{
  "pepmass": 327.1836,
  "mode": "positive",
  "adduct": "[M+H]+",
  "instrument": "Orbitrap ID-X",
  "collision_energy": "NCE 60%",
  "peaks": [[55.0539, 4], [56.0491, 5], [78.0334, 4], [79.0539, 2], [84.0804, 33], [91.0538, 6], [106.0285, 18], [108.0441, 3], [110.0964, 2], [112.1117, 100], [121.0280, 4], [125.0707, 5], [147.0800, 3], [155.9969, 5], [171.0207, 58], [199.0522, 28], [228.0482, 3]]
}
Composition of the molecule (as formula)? C17H27ClN2O2. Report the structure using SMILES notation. CCOc1cc(CNCC2CCCN2CC)cc(Cl)c1OC.
